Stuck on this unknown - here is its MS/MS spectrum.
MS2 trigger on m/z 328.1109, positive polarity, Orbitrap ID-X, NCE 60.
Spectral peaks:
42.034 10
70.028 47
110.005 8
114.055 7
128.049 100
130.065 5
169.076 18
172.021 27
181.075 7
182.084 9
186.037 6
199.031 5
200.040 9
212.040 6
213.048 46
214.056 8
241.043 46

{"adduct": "[M+H]+", "neutral_mass": "327.1041", "precursor_ion": "C17H18N3O2S+", "fragments": "241.043 C13H9N2OS+, 213.048 C12H9N2S+, 200.040 C11H8N2S+, 70.028 C3H4NO+, 42.034 C2H4N+", "neutral_losses": "C4H9NO (morpholine) to 241.043", "formula": "C17H17N3O2S", "groups": "amide; benzene ring; morpholine; thiophene; pyrazole", "smiles": "Cc1nn(-c2ccccc2)c2sc(C(=O)N3CCOCC3)cc12"}
